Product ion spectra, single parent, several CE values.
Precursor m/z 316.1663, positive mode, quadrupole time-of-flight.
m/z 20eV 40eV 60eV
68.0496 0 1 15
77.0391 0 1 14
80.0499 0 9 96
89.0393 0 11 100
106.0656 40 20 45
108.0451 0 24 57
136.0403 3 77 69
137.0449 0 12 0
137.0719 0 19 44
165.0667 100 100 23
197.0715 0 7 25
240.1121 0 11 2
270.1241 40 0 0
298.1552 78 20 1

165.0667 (C8H9N2O2+) rules the low-energy spectrum, and 89.0393 (C7H5+) rules the high-energy one.
ADDUCT: [M+H]+
FORMULA: C17H21N3O3
SMILES: CCOCc1ccc(NC(=O)c2c(C)c(C)nn(C)c2=O)cc1
